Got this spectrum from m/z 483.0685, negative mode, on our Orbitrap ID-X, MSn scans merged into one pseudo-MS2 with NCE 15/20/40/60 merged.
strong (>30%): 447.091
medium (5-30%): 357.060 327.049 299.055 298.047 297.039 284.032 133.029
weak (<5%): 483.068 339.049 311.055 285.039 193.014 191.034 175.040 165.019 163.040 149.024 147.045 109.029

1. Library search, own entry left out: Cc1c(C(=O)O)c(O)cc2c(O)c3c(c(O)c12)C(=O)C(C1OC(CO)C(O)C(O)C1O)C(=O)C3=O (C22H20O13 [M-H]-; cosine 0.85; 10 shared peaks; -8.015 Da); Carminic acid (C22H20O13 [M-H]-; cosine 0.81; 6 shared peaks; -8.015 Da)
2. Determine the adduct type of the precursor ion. [M+Cl]-
3. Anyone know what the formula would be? C21H20O11
4. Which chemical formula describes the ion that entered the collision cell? C21H20ClO11-
5. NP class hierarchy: Shikimates and Phenylpropanoids / Flavonoids / Flavones
6. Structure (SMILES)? O=c1cc(-c2ccc(O)c(O)c2)oc2c(C3OC(CO)C(O)C(O)C3O)c(O)cc(O)c12
7. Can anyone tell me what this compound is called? Orientin
